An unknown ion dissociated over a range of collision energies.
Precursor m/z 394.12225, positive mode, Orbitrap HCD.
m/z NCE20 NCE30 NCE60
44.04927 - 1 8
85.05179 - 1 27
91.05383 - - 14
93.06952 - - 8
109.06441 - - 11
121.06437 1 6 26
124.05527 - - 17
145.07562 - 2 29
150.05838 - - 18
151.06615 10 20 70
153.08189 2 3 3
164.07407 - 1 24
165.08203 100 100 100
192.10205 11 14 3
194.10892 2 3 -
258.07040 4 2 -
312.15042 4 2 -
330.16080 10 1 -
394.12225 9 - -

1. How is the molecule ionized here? [M+H]+
2. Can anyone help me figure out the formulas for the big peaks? 330.16080 C18H21FN3O2+, 192.10205 C11H14NO2+, 165.08203 C9H10FN2+, 151.06615 C8H8FN2+, 145.07562 C9H9N2+, 124.05527 C7H7FN+, 121.06437 C8H9O+, 109.06441 C7H9O+
3. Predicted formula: C18H20FN3O4S
4. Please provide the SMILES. Cc1cccc(OCC(=O)NCCN2c3cc(F)ccc3N(C)S2(=O)=O)c1
